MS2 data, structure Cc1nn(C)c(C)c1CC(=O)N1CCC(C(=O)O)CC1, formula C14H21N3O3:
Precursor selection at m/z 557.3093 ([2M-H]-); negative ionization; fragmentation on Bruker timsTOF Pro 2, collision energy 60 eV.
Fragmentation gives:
strong (>30%): 128.071 [C6H10NO2-]
medium (5-30%): 234.161 [C13H20N3O-] 278.150 [C14H20N3O3-] 219.139
CCS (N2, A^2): 233.9
